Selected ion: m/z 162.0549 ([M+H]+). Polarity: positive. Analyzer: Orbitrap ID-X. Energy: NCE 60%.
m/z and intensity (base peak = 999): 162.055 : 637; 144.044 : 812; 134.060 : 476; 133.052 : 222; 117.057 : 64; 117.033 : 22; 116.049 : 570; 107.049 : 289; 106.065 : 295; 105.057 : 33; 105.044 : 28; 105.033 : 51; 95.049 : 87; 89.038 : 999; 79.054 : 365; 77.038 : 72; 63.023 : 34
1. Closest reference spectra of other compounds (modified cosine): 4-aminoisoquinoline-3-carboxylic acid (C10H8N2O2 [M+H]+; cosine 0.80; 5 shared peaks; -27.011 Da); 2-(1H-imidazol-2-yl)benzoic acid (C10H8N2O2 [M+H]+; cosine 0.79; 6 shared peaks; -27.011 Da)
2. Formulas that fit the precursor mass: C9H7NO2 (-0.3 ppm), C4H8ClN5 (+5.0 ppm)
3. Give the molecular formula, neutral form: C9H7NO2
4. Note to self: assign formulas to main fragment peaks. 144.044 C9H6NO+, 134.060 C8H8NO+, 116.049 C8H6N+
5. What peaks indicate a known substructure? 77.038 = phenyl
6. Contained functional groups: phenol, benzene ring, pyridine
7. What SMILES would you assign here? Oc1cnc2c(O)cccc2c1
8. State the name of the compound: Jineol
9. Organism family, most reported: Scolopendridae
